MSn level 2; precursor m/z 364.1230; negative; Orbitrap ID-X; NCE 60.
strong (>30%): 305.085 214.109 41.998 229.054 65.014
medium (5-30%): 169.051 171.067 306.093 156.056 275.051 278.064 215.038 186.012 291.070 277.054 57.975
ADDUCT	[M-H]-
NEUTRAL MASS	365.1310
FORMULA	C19H19N5OS
FRAGMENTS	305.085 C17H13N4S-, 275.051 C16H9N3S-, 229.054 C11H9N4S-, 215.038 C10H7N4S-, 171.067 C9H7N4-, 169.051 C9H5N4-, 156.056 C9H6N3-, 41.998 CNO-
SMILES	N#Cc1c(SC(C(N)=O)c2ccccc2)nc(N(C)C)c(C#N)c1CC
